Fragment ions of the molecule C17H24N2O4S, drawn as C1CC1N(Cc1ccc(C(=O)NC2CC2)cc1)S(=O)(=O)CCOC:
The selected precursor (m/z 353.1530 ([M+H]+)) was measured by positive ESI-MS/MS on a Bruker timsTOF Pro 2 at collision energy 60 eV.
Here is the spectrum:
mz,intensity,formula
144.0804,91,C10H10N+
143.0738,151,C10H9N+
130.0662,77,C9H8N+
129.0640,108,
128.0610,133,C10H8+
127.0547,174,C10H7+
118.0419,69,C8H6O+
116.0499,999,C8H6N+
115.0546,127,
91.0541,102,C7H7+
90.0467,178,C7H6+
89.0389,258,C7H5+
